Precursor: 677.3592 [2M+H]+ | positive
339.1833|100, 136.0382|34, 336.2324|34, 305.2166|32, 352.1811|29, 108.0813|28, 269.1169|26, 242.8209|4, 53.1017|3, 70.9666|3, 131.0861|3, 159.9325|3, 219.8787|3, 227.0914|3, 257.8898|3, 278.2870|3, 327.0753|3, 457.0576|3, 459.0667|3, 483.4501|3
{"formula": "C16H26N4O2S", "smiles": "CCc1nc(S(=O)(=O)N2CCC3CCC32CN)cn1CC1CC1", "instrument": "Bruker timsTOF Pro 2", "collision_energy": "stepped 20/40/60 eV", "ccs": "253.2"}
